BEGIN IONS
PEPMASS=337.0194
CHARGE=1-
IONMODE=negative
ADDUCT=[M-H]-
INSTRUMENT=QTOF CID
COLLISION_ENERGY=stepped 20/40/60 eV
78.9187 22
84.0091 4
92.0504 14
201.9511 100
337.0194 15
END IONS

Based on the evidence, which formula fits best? C14H15BrN2O3
Top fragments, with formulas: 201.9511 C6H5BrNO2-; 92.0504 C6H6N-; 84.0091 C3H2NO2-; 78.9187 Br-
Ring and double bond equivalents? 8
Molecular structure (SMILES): C(c1ccncc1)C(CO)NC(=O)c1oc(Br)cc1C
What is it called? 5-bromo-N-[1-hydroxy-3-(pyridin-4-yl)propan-2-yl]-3-methylfuran-2-carboxamide
